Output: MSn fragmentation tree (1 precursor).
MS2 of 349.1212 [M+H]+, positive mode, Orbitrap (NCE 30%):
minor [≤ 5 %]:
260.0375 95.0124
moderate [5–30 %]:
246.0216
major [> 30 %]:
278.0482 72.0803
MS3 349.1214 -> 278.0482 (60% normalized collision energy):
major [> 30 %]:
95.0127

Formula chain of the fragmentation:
C17H21N2O4S+ -(C4H9N)-> C13H12NO4S+
Give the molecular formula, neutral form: C17H20N2O4S
Assigned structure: O=C(OC)c1c(NC(=O)c2ccco2)sc2c1CCN(C(C)C)C2
